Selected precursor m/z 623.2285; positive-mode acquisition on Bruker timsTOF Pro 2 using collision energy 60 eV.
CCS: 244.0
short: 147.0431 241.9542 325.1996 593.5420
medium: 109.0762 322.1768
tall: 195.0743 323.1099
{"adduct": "[2M+Na]+", "formula": "C13H15F3N4O", "smiles": "Cc1cc(C(F)(F)F)nc(C(=O)NC2CC3(C2)CC3N)n1"}
